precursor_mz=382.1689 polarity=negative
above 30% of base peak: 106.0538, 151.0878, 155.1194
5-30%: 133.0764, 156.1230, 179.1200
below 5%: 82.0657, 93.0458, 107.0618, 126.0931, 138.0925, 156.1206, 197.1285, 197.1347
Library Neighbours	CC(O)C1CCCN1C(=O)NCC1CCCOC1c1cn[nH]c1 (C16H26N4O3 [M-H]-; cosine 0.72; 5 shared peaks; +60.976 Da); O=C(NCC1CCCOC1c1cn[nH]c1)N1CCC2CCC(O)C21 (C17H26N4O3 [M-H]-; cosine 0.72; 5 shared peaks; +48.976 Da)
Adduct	[M-H]-
Formula	C20H22FN5O2
Smiles	Cc1c(C(=O)NCC2CCCOC2c2cn[nH]c2)cnn1-c1ccc(F)cc1
Instrument	Bruker timsTOF Pro 2
Collision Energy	60 eV
Ccs	191.0
